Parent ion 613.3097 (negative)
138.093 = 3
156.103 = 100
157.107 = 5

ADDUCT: [2M-H]-
NEUTRAL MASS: 307.1584
FORMULA: C17H22FNO3
NAME: 3-{1-[2-(3-fluorophenyl)propanoyl]piperidin-2-yl}propanoic acid
SMILES: CC(C(=O)N1CCCCC1CCC(=O)O)c1cccc(F)c1
INSTRUMENT: Bruker timsTOF Pro 2
COLLISION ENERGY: 60 eV
CCS: 242.8
